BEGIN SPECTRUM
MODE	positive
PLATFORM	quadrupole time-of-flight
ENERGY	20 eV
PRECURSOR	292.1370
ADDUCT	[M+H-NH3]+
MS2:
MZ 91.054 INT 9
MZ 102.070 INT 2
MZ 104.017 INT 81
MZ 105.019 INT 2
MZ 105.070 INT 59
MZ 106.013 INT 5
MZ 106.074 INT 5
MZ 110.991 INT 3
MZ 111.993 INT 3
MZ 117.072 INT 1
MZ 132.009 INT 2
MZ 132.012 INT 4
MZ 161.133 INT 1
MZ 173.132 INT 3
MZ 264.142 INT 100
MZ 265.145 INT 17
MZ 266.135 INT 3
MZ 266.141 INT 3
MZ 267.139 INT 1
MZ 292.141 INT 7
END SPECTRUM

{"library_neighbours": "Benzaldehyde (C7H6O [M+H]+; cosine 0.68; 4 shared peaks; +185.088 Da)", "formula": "C16H24N2O2S", "precursor_ion": "C16H22NO2S+", "diagnostic_ions": "91.054 = benzyl/tropylium", "smiles": "CC(C)(C)C(Cc1ccccc1)NC(=O)CSCC(N)=O", "name": "2-[(carbamoylmethyl)sulfanyl]-N-(3,3-dimethyl-1-phenylbutan-2-yl)acetamide"}
